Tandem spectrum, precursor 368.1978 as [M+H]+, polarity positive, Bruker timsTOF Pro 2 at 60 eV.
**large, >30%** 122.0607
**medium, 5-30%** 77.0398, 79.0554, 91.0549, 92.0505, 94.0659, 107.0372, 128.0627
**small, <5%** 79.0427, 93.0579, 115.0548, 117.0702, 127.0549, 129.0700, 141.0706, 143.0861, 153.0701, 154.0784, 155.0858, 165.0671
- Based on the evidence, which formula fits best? C21H25N3O3
- Structure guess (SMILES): COc1cccc(CNC(=O)N2CC3(CCOCC3)C2c2ccccc2)n1
